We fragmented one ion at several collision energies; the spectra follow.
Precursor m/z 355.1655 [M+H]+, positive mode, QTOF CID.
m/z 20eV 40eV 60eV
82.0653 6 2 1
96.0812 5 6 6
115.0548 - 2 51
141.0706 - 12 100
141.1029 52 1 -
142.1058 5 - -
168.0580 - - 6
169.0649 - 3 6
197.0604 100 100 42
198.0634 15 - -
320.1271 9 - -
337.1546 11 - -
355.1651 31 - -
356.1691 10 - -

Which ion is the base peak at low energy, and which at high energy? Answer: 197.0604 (C13H9O2+) and 141.0706 (C11H9+), respectively.
1. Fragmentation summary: 337.1546 C20H21N2O3+, 197.0604 C13H9O2+, 141.1029 C7H13N2O+, 141.0706 C11H9+
2. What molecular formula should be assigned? C20H22N2O4
3. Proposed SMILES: C1CCN(C(=O)c2ccc(Oc3ccccc3)cc2)CC1(O)CC(N)=O
